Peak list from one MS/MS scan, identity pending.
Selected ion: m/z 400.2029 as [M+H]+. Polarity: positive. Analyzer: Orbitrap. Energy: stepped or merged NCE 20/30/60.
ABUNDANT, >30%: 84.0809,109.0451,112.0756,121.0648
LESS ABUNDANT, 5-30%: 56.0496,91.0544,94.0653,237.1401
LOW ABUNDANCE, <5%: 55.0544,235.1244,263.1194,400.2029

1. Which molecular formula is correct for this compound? C22H26FN3O3
2. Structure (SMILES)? COc1cccc(CNC(=O)N2CCC(C(=O)NCc3ccc(F)cc3)CC2)c1
